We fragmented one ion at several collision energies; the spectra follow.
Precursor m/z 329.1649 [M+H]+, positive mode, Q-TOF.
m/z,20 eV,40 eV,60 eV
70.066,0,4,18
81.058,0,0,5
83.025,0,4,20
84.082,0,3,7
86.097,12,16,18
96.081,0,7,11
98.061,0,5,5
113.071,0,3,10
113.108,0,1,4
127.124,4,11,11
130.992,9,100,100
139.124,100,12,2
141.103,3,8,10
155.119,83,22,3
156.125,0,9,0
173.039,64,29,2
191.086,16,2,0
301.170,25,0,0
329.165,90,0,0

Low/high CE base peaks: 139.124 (C8H15N2+) / 130.992 (C3H3N2O2S+).
{"fragments": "301.170 C13H25N4O2S+; 191.086 C7H15N2O2S+; 155.119 C8H15N2O+; 139.124 C8H15N2+; 130.992 C3H3N2O2S+; 127.124 C7H15N2+; 96.081 C6H10N+; 86.097 C5H12N+", "formula": "C14H24N4O3S", "smiles": "CC1C(C)N(S(=O)(=O)c2cnn(C(C)C)c2)C(C)C(=O)N1C"}
